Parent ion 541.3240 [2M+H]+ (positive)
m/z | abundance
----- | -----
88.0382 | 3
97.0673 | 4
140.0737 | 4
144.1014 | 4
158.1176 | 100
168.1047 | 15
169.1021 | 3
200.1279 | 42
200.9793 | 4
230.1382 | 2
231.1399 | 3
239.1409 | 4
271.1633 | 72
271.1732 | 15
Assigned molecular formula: C13H22N2O4
Note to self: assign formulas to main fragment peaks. 271.1633 C13H23N2O4+; 200.1279 C10H18NO3+; 158.1176 C8H16NO2+
Molecular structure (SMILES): COCC1CC(OC)CN1C(=O)C1CN(C(C)=O)C1
What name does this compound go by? 1-{3-[(2S,4R)-4-methoxy-2-(methoxymethyl)pyrrolidine-1-carbonyl]azetidin-1-yl}ethan-1-one
Which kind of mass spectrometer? Bruker timsTOF Pro 2
Which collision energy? 40 eV
Collision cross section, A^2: 242.2
